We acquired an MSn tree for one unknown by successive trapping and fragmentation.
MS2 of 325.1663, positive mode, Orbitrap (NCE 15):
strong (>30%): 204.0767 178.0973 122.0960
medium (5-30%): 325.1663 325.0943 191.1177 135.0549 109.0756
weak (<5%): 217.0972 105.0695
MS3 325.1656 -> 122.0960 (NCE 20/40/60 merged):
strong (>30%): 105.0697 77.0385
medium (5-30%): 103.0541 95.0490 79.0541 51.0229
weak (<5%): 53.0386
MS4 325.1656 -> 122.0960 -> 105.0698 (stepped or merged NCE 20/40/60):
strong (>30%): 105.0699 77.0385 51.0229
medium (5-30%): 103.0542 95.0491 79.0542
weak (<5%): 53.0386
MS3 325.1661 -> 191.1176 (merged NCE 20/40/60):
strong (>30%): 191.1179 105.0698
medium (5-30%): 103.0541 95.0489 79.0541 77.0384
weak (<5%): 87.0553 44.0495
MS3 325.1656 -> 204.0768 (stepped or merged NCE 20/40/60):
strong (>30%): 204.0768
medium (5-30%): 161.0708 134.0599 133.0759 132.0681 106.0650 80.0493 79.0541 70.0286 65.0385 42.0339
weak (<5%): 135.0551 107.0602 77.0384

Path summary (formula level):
C18H21N4O2+ -(C10H9N3O2)-> C8H12N+ -(H3N)-> C8H9+
C18H21N4O2+ -(C7H6N2O)-> C11H15N2O+
C18H21N4O2+ -(C8H11N)-> C10H10N3O2+
adduct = [M+H]+
formula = C18H20N4O2
smiles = c1nn(CCNC(=O)NCCc2ccccc2)cc1-c1ccco1
